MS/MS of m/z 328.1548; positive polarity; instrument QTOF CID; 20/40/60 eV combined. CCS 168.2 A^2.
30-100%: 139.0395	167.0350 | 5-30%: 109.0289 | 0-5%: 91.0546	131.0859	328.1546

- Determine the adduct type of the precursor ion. [M+H]+
- So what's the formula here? C19H21NO4
- Can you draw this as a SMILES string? Cc1occc(=O)c1OCC(=O)N(C)CC1CCc2ccccc21
- Exam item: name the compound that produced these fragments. N-[(2,3-dihydro-1H-inden-1-yl)methyl]-N-methyl-2-[(2-methyl-4-oxo-4H-pyran-3-yl)oxy]acetamide
